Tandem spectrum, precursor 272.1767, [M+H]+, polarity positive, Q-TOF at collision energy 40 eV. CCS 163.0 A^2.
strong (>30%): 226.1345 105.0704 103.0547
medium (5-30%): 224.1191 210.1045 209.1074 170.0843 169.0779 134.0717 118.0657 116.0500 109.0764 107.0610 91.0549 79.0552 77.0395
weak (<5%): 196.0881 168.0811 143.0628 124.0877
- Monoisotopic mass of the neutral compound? 271.1685
- What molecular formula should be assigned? C16H21N3O
- Give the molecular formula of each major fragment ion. 226.1345 C14H16N3+; 105.0704 C8H9+; 103.0547 C8H7+
- Detected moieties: benzene ring
- Output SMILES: CCOCc1ccccc1CNc1cc(C)c(C)nn1
